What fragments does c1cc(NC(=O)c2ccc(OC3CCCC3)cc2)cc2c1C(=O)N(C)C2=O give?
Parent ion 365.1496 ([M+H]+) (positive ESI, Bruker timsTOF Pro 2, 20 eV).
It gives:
MZ <- c(121.029, 189.092, 297.088, 365.151)
ab <- c(20, 9, 100, 99)
ion <- c("C7H5O2+", "C12H13O2+", "C16H13N2O4+", "C21H21N2O4+")
